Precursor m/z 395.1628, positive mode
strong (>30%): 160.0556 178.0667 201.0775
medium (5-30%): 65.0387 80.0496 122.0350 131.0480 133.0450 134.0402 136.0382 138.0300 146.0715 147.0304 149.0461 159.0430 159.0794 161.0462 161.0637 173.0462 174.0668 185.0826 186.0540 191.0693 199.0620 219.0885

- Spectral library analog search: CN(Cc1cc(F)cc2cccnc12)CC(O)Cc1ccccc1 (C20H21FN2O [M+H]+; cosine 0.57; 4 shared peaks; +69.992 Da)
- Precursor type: [M+H]+
- Write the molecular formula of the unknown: C20H19FN6O2
- What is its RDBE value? 14
- Which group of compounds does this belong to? Quinolines and derivatives / Haloquinolines
- Structure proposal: N(Cc1ccc2cc(F)ccc2n1)C1C2CN(c3ncc(C(=O)NO)cn3)CC21
- Title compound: Nanatinostat
- MS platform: Orbitrap ID-X
- Which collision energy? 60% (normalized)
